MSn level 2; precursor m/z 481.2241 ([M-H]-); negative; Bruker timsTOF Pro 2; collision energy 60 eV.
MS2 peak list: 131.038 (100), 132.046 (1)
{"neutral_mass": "482.2318", "precursor_ion": "C29H29N4O3-", "formula": "C29H30N4O3", "rdbe": "17", "groups": "amide; lactam; tertiary amine; benzene ring; piperazine", "smiles": "O=C(NCC(=O)N1CCN(Cc2ccccc2)CC1)C1c2ccccc2C(=O)N1Cc1ccccc1"}
